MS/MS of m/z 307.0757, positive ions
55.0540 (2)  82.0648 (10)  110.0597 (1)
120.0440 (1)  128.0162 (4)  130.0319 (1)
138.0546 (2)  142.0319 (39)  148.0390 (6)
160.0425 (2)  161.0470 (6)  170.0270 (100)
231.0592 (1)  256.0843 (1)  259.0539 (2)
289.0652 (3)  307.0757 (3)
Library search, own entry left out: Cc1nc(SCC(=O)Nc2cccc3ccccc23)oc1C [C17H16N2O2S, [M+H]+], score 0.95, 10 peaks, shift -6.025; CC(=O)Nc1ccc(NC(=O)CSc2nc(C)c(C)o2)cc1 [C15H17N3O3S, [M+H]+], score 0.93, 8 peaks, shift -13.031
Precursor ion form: [M+H]+
Formulas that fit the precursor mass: C15H10N6S (-1.1 ppm), C17H13F3S (-1.9 ppm), C11H12F6O3 (-2.1 ppm), C14H14N2O4S (+3.3 ppm); 35 CHNOPSFCl formulas within 5 ppm
Which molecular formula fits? C14H14N2O4S
Seeing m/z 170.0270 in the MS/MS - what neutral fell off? C7H7NO2
Proposed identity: N-(1,3-benzodioxol-5-yl)-2-[(4,5-dimethyl-1,3-oxazol-2-yl)sulfanyl]acetamide
Structure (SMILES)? Cc1oc(SCC(=O)Nc2ccc3c(c2)OCO3)nc1C
MS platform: Orbitrap ID-X
Energy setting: NCE 30%
